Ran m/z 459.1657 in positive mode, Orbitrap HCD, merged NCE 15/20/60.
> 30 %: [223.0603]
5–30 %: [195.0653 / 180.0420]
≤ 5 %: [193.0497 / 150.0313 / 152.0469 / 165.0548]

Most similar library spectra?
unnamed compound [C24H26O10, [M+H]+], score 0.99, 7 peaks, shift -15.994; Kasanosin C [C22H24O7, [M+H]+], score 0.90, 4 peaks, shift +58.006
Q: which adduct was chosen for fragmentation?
[M+H]+
Give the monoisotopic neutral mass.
458.1577
Possible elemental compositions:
C24H26O9 (+1.6 ppm), C24H28FN2O2PS (-1.9 ppm), C19H33Cl2FN2O3S (+2.5 ppm), C11H29Cl2FN8O6 (+2.9 ppm); 143 CHNOPSFCl formulas within 5 ppm
Which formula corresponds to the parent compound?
C24H26O9
Class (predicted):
Benzene and substituted derivatives / Benzophenones
SMILES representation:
COC(=O)c1cc(OC)cc(OC)c1C(=O)c1c(OC)cc2c(c1O)C1CCCC(C)(O2)O1
